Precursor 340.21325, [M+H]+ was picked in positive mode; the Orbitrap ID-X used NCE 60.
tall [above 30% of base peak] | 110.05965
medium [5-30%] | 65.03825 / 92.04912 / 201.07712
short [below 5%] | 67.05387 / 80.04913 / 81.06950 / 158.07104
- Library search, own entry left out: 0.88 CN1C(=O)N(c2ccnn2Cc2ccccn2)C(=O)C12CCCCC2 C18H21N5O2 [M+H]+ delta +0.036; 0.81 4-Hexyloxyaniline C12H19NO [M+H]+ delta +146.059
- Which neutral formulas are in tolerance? C19H25N5O (+0.2 ppm), C16H34FNOS2 (-1.8 ppm), C11H29N7O3S (+2.1 ppm); 11 CHNOPSFCl formulas within 5 ppm
- Which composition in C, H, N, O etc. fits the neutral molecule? C19H25N5O
- Product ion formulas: 201.07712 C10H9N4O+, 110.05965 C6H8NO+, 92.04912 C6H6N+, 81.06950 C6H9+, 65.03825 C5H5+
- Which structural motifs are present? urea; pyridine; piperidine; pyrazole
- Putative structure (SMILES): n1ccccc1Cn1cc(NC(=O)N2CCC(C)C3(CCC3)C2)cn1
